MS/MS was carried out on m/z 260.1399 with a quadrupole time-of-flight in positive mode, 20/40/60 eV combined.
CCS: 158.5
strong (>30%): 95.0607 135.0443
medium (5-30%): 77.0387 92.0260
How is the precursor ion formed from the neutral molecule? [M+H]+
Candidate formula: C14H17N3O2
Q: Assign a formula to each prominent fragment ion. 135.0443 C8H7O2+; 95.0607 C5H7N2+; 77.0387 C6H5+
Which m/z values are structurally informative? 135.0443 = methylenedioxybenzyl or methoxybenzoyl, 77.0387 = phenyl
In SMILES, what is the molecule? COc1ccccc1C(=O)N(C)Cc1cnn(C)c1
